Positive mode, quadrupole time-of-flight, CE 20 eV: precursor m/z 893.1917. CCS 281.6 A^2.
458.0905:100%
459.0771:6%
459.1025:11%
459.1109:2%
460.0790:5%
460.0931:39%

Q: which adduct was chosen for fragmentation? [2M+Na]+. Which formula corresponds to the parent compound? C20H22ClN3O4S. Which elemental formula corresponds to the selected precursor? C40H44Cl2N6NaO8S2+. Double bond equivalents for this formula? 11.
